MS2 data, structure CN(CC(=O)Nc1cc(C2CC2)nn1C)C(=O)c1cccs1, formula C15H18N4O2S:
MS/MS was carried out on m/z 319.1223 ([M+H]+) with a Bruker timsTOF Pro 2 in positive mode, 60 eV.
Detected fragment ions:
strong (>30%): 110.990 [C5H3OS+]
medium (5-30%): 138.103 [C7H12N3+] 97.063
weak (<5%): 82.995 [C4H3S+] 110.072 [C5H8N3+] 123.079 80.049
CCS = 176.7
